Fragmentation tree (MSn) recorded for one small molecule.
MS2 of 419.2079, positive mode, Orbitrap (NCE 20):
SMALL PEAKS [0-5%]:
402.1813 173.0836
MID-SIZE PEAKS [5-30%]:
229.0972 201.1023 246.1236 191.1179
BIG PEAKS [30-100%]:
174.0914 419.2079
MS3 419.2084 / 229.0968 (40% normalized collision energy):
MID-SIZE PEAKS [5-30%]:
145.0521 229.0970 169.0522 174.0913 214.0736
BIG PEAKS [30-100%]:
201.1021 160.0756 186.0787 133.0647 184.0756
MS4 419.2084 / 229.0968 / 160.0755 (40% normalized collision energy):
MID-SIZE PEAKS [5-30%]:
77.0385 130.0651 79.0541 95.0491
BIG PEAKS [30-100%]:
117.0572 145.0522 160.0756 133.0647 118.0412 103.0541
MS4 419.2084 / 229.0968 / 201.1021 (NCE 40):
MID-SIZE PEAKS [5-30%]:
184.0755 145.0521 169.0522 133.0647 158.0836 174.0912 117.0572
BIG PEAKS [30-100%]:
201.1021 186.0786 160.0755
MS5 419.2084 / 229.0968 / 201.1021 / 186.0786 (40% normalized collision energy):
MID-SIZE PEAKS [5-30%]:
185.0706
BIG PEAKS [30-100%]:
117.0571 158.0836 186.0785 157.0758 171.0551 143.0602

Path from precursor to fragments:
C24H27N4O3+, minus C11H14N2O gives C13H13N2O2+, minus C3H3NO gives C10H10NO+
C24H27N4O3+, minus C11H14N2O gives C13H13N2O2+, minus CO gives C12H13N2O+, minus CH3 gives C11H10N2O+
Question: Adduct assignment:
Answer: [M+H]+
Question: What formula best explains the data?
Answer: C24H26N4O3
Question: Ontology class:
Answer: Pyrazoles
Question: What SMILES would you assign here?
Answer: COc1ccc(-c2n[nH]c(C)c2CC(=O)NCCc2c[nH]c3ccc(OC)cc23)cc1
